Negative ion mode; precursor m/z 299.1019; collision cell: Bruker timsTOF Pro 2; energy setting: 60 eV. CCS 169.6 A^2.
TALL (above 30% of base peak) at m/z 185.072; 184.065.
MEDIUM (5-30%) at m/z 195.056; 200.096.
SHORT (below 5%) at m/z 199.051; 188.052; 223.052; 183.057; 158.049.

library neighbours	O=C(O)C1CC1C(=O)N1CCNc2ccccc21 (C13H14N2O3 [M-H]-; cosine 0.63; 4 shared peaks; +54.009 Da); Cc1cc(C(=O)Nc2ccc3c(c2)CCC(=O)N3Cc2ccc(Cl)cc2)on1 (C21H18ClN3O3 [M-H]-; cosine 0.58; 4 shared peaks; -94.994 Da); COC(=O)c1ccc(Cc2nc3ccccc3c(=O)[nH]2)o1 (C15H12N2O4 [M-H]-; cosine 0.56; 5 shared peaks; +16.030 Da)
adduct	[M-H]-
candidate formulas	C9H21N2O7P (+1.8 ppm), C14H15F3N2O2 (+2.0 ppm), C8H18ClFN6O3 (-7.1 ppm); 42 CHNOPSFCl formulas within 10 ppm
formula	C14H15F3N2O2
rdbe	7
smiles	CC(C)c1ccc2nc(COCC(F)(F)F)[nH]c(=O)c2c1
